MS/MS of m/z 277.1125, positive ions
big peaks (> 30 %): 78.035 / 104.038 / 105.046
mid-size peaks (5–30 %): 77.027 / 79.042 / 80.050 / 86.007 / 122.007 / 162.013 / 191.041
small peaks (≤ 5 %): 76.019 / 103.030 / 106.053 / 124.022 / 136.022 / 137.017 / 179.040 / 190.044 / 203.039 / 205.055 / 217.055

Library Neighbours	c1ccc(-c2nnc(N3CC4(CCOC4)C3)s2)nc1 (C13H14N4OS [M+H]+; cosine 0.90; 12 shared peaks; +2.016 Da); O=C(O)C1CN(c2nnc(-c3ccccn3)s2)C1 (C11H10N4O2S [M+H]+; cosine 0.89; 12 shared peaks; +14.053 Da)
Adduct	[M+H]+
Formula	C13H16N4OS
Smiles	C1COC(CC)CN1c1nnc(-c2ccccn2)s1
Instrument	Bruker timsTOF Pro 2
Collision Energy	60 eV
Ccs	162.2
